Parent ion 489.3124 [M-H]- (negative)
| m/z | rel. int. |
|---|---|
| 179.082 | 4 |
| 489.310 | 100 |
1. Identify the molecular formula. C31H42N2O3
2. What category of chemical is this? Benzoic acids and derivatives
3. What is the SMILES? CCC=CCC=CCC=CCC=CCC=CCC=CCCC(=O)NCCNC(=O)c1ccccc1O
4. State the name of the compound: Edasalonexent
5. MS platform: Orbitrap ID-X
6. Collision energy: 20% (normalized)
